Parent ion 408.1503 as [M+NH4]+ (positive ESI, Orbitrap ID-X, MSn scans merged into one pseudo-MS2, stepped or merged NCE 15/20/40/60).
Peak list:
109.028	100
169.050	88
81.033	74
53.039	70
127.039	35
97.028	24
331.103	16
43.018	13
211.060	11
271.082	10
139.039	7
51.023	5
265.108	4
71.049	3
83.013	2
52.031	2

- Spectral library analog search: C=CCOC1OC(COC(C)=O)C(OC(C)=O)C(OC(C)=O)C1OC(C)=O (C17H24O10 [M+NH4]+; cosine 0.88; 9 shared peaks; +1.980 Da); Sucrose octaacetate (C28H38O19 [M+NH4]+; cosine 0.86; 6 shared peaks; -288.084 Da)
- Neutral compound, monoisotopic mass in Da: 390.1162
- Molecular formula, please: C16H22O11
- Molecule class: Organic acids and derivatives / Carboxylic acids and derivatives
- Functional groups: ester
- Structure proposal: CC(=O)OCC1OC(OC(C)=O)C(OC(C)=O)C(OC(C)=O)C1OC(C)=O
- Title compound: beta-D-Glucose pentaacetate
- Occurrence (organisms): Wendlandia tinctoria
